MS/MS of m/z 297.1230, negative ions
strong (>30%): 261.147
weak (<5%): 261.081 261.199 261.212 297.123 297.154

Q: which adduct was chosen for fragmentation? [M+Cl]-
Candidate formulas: C12H26N2S2 (-0.5 ppm), C17H20F2 (+1.1 ppm), C12H18N6O (-2.3 ppm), C11H22N2O5 (+2.8 ppm), C14H21F3O (-3.2 ppm); 6 CHNOPSFCl formulas within 5 ppm
Formula: C12H18N6O
Precursor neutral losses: ClH (hydrogen chloride) to 261.147
Which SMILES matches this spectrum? CC(Nc1ncnc2nc[nH]c12)C(=O)NC(C)(C)C
Instrument: Orbitrap ID-X
CE: NCE 15
